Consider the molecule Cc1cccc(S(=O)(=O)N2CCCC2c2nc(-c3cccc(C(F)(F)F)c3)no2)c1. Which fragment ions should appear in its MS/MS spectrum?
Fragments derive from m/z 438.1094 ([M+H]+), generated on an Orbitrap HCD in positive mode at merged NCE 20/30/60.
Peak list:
strong (>30%): 109.0646 224.0741 [C11H14NO2S+]
medium (5-30%): 91.0539 [C7H7+] 119.0602 [C7H7N2+] 155.0160 [C7H7O2S+]
weak (<5%): 65.0383
